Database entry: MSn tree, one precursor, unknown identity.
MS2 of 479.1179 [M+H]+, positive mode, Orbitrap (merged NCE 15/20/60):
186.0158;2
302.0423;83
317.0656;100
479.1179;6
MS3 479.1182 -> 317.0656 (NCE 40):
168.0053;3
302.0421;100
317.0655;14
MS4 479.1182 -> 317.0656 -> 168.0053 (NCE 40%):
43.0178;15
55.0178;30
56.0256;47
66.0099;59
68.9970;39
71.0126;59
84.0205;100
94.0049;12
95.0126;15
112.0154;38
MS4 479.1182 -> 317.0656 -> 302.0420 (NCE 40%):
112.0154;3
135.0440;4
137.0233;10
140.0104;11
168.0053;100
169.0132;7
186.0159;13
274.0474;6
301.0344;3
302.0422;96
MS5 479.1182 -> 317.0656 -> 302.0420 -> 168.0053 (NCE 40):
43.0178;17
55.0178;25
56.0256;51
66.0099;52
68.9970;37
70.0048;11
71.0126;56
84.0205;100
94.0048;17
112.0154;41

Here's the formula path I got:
C22H23O12+ -(C6H10O5)-> C16H13O7+ -(CH3)-> C15H10O7+
{"formula": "C22H22O12", "smiles": "O1C(CO)C(O)C(O)C(O)C1Oc1cc2oc(-c3ccc(O)c(O)c3)cc(=O)c2c(O)c1OC", "name": "Nepitrin"}
